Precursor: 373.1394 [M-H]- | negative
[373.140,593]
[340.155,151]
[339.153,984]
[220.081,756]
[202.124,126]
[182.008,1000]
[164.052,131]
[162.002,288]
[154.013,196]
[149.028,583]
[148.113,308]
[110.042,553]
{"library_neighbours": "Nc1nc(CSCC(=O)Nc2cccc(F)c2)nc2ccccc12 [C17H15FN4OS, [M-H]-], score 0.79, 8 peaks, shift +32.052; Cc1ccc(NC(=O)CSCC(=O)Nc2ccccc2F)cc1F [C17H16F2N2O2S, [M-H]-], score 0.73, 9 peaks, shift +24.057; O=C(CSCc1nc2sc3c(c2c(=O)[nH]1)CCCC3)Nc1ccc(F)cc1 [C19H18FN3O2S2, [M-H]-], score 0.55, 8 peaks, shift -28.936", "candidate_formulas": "C20H23FN2O2S (+0.7 ppm), C9H24Cl2N10O2 (+1.6 ppm), C13H27ClN2O8 (+2.9 ppm), C21H24FO3P (+5.3 ppm); 103 CHNOPSFCl formulas within 10 ppm", "formula": "C20H23FN2O2S", "fragments": "220.081 C12H14NOS-, 182.008 C8H5FNOS-, 162.002 C8H4NOS-, 154.013 C7H5FNS-, 148.113 C10H14N-, 110.042 C6H5FN-", "smiles": "CC(C)(C)c1ccc(NC(=O)CSCC(=O)Nc2ccc(F)cc2)cc1", "name": "N-(4-tert-butylphenyl)-2-({[(4-fluorophenyl)carbamoyl]methyl}sulfanyl)acetamide", "instrument": "Bruker timsTOF Pro 2", "collision_energy": "20/40/60 eV combined", "ccs": "197.1"}
